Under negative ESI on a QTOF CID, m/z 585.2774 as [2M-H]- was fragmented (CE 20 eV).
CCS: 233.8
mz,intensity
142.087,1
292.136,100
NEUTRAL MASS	293.1427
FORMULA	C16H20FNO3
SMILES	Cc1ccc(F)c(CC(=O)N2CCC(CC(=O)O)CC2)c1
NAME	2-{1-[2-(2-fluoro-5-methylphenyl)acetyl]piperidin-4-yl}acetic acid
